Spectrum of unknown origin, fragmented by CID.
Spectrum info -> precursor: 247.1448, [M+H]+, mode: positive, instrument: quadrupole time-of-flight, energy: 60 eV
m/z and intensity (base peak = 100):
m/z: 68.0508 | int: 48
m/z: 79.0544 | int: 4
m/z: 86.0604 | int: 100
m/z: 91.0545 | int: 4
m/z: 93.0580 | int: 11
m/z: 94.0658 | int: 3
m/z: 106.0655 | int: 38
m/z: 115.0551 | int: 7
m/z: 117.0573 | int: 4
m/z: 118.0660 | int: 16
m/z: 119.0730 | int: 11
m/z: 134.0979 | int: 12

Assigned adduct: [M+H]+. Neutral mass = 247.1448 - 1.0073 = 246.1375 Da.
Note: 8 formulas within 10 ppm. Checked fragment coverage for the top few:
C7H18N8S 0.0 ppm, 42%
C11H19FN2O3 -1.8 ppm, 69%
C14H18N2O2 +2.8 ppm, 100%
C9H19ClN6 +6.3 ppm, 26%
C7H15FN8O +9.1 ppm, 100%
Result: C14H18N2O2 (+2.8 ppm, RDBE 7). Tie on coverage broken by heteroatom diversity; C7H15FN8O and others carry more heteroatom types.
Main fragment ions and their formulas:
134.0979 C9H12N+, loss of C5H7NO2
118.0660 C8H8N+, loss of C6H11NO2
106.0655 C7H8N+, loss of C7H11NO2
86.0604 C4H8NO+, loss of C10H11NO
68.0508 C4H6N+, loss of C10H13NO2
Fragment-to-structure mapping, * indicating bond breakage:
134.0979 *N1CC(C)c2ccccc21
118.0660 *C1CN(*)c2ccccc21
86.0604 *C1CC(O)CN1
68.0508 *C1CNC(*)C1
We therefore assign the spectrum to CC1CN(C(=O)C2CC(O)CN2)c2ccccc21, a compound of formula C14H18N2O2.
